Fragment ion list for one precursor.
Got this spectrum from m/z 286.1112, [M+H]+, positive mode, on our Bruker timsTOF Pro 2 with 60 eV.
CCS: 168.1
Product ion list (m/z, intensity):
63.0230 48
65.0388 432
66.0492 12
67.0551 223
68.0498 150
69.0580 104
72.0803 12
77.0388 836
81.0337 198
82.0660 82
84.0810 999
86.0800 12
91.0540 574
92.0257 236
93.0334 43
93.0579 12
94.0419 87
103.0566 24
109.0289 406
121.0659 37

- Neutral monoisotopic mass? 285.1035
- Precursor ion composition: C13H20NO4S+
- What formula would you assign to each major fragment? 92.0257 C6H4O+, 91.0540 C7H7+, 84.0810 C5H10N+, 81.0337 C5H5O+, 77.0388 C6H5+, 68.0498 C4H6N+, 67.0551 C5H7+, 65.0388 C5H5+
- Which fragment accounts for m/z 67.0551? C5H7+
- Anyone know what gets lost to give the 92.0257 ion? C7H16NO3S
- Is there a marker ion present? 77.0388 = phenyl
- Determine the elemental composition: C13H19NO4S
- Rings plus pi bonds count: 5
- Groups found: sulfonamide, benzene ring
- Molecular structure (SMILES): C1(CNS(=O)(=O)c2ccc(OCC)cc2)CCCO1
